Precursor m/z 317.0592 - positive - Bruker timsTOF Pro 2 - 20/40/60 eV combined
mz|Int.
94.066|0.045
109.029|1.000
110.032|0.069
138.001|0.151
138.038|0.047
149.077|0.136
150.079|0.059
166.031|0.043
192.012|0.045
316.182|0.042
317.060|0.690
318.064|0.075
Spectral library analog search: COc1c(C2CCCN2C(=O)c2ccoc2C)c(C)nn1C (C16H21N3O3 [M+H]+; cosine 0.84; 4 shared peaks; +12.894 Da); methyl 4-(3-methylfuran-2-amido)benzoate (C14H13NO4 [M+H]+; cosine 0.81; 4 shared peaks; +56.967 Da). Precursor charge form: [M+H-CH3OH]+. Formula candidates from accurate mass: C16H16N2O5S (+0.4 ppm), C18H13N4O2P (+1.5 ppm), C13H23ClF2O2S2 (-4.2 ppm), C11H22FO7PS (-7.6 ppm); 114 CHNOPSFCl formulas within 10 ppm. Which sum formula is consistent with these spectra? C16H16N2O5S. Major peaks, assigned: 192.012 C9H6NO2S+; 138.038 C7H8NS+; 138.001 C6H4NOS+; 109.029 C6H5O2+; 94.066 C6H8N+. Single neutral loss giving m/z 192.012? C6H7NO2. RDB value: 10. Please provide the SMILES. COC(=O)c1ccsc1N1CCC(NC(=O)c2ccoc2C)C1=O. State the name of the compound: methyl 2-[3-(2-methylfuran-3-amido)-2-oxopyrrolidin-1-yl]thiophene-3-carboxylate.
